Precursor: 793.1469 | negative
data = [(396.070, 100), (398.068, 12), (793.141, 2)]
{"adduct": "[2M-H]-", "formula": "C16H19N3O5S2", "instrument": "Bruker timsTOF Pro 2", "collision_energy": "20 eV", "ccs": "260.0"}
